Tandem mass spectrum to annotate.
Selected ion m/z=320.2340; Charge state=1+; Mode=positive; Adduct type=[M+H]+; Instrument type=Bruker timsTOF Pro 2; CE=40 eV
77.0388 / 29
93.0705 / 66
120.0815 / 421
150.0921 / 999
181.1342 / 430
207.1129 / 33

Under [M+H]+, neutral M equals 320.2340 - 1.0073 = 319.2267 Da.
Note: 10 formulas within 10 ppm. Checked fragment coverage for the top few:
C18H29N3O2 +2.3 ppm, 100%
C13H30ClN7 +5.0 ppm, 52%
C11H26FN9O +7.2 ppm, 27%
C13H27F2N7 -9.0 ppm, 76%
Checked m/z 207.1129 again - fits C11H15N2O2+ under C18H29N3O2, nothing fits under C13H27F2N7.
Scoring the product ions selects C18H29N3O2 (mass error +2.3 ppm, RDBE 6).
Going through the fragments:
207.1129 C11H15N2O2+, loss of C7H15N
181.1342 C10H17N2O+, loss of C8H13NO
150.0921 C9H12NO+, loss of C9H18N2O
120.0815 C8H10N+, loss of C10H20N2O2
93.0705 C7H9+, loss of C11H21N3O2
Structural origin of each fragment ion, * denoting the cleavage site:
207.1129 *C(=O)N(C)Cc1ncc(C)c(OC)c1C
150.0921 *Cc1ncc(C)c(OC)c1C
120.0815 *Cc1ncc(C)c(*)c1C
Conclusion: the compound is COc1c(C)cnc(CN(C)C(=O)NC2CCCCCC2)c1C, formula C18H29N3O2.
